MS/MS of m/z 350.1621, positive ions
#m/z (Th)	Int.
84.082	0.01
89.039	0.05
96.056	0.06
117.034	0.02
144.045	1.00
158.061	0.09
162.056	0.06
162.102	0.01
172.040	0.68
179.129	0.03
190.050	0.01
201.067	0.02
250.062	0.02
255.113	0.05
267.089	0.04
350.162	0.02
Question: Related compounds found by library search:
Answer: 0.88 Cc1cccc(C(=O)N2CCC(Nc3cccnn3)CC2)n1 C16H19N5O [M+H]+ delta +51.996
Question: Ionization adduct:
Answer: [M+H]+
Question: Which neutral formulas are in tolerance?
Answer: C19H19N5O2 (+2.7 ppm), C13H27ClF3N3S (-5.2 ppm), C11H26F2N3O5P (-8.6 ppm); 53 CHNOPSFCl formulas within 10 ppm
Question: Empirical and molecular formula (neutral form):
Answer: C19H19N5O2
Question: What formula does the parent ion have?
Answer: C19H20N5O2+
Question: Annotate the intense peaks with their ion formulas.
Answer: 172.040 C10H6NO2+, 144.045 C9H6NO+, 96.056 C4H6N3+
Question: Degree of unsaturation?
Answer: 13
Question: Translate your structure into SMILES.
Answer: O=C(c1cc2ccccc2c(=O)[nH]1)N1CCC(Nc2cccnn2)CC1
Question: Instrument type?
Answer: Bruker timsTOF Pro 2
Question: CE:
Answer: 40 eV
Question: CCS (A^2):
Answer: 178.9
